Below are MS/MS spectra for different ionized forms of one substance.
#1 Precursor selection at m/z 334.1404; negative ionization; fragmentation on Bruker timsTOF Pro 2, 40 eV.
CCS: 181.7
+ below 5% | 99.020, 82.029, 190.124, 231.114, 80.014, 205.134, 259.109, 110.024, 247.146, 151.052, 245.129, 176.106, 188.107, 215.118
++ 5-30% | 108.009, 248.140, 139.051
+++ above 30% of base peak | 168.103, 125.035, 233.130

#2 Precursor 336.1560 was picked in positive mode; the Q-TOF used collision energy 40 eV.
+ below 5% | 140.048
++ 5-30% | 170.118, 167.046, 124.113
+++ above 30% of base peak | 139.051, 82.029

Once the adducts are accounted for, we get 335.1477 from 334.1404 as [M-H]-; 335.1487 from 336.1560 as [M+H]+.
What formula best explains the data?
C16H21N3O5
Annotate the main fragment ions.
from the [M+H]+ precursor, 170.118 C9H16NO2+; 167.046 C7H7N2O3+; 139.051 C6H7N2O2+; 124.113 C8H14N+; 82.029 C4H4NO+
Tentative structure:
C1CCC2C(C1)CC(C(=O)O)N2C(=O)Cn1ccc(=O)n(C)c1=O
